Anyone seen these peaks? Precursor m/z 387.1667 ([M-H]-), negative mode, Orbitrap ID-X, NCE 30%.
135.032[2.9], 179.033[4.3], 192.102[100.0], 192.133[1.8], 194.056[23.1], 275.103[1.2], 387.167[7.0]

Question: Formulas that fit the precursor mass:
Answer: C12H27ClF2N8S (+1.0 ppm), C19H24N4O5 (-1.8 ppm), C17H23F3N4O3 (+4.5 ppm); 48 CHNOPSFCl formulas within 5 ppm
Question: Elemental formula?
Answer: C19H24N4O5
Question: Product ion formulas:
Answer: 194.056 C8H8N3O3-; 192.102 C11H14NO2-; 179.033 C7H5N3O3-
Question: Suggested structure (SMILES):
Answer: CCCCOC(=O)c1ccc(NC(=O)CNC(=O)c2cn(C)nc2OC)cc1
